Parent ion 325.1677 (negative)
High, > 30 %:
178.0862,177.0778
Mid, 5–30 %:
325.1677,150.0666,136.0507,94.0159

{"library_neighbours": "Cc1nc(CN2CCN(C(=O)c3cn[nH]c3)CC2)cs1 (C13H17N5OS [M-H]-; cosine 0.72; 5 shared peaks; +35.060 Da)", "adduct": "[M-H]-", "formula": "C18H22N4O2", "fragments": "177.0778 C8H9N4O-; 150.0666 C7H8N3O-; 136.0507 C6H6N3O-", "groups": "amide; benzene ring; piperazine; pyrazole", "smiles": "CC(C)(C(=O)N1CCN(C(=O)c2cn[nH]c2)CC1)c1ccccc1", "instrument": "Bruker timsTOF Pro 2", "collision_energy": "40 eV", "ccs": "191.0"}
